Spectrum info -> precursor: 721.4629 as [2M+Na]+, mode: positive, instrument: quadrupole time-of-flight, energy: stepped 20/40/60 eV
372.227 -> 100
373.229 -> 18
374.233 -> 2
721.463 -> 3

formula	C19H31N3O3
fragments	372.227 C19H31N3NaO3+
